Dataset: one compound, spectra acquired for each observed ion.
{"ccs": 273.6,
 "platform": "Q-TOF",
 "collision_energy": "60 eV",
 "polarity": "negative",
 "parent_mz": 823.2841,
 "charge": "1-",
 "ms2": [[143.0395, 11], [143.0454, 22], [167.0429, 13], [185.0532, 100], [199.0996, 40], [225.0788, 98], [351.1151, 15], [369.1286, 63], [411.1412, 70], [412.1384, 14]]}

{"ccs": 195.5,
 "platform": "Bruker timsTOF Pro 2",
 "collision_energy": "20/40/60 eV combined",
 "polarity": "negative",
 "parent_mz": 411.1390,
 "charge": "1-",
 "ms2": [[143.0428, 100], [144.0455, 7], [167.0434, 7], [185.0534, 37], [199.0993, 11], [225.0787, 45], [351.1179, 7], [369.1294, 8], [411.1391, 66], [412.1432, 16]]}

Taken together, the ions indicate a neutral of 412.1457 from 823.2841 as [2M-H]-, 412.1463 from 411.1390 as [M-H]-.
{"formula": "C20H18F2N6O2", "fragments": "from the [M-H]- precursor, 369.1294 C18H15F2N6O-; 225.0787 C12H9N4O-; 199.0993 C11H11N4-; 185.0534 C8H7F2N2O-; 143.0428 C6H5F2N2-", "smiles": "CC(=O)Nc1cc(F)c(F)cc1NC(=O)CCc1c(C)nc2c(C#N)cnn2c1C"}
